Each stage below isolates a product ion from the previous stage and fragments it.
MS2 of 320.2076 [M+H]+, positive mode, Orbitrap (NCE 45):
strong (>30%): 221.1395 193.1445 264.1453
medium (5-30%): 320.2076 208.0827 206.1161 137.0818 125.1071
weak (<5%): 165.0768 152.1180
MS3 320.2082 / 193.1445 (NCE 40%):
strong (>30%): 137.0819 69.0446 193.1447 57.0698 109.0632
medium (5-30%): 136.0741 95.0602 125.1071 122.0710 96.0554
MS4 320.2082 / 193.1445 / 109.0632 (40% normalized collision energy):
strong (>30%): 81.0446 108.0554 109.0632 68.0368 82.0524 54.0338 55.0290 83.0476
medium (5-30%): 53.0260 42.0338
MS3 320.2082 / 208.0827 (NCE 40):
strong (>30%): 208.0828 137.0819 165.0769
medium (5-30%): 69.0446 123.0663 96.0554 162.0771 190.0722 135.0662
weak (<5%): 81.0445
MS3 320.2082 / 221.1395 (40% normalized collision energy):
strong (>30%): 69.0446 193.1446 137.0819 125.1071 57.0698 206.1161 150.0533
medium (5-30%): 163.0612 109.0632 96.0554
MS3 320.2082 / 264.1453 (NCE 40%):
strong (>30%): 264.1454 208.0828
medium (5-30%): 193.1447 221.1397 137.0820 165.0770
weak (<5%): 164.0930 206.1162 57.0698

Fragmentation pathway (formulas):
C16H26N5O2+, minus C6H9NO2 gives C10H17N4+
C16H26N5O2+, minus C8H16 gives C8H10N5O2+
C16H26N5O2+, minus C5H9NO gives C11H17N4O+
C16H26N5O2+, minus C4H8 gives C12H18N5O2+
formula	C16H25N5O2
smiles	CC(C)CN1CCn2c1nc1c2c(=O)n(CC(C)C)c(=O)n1C
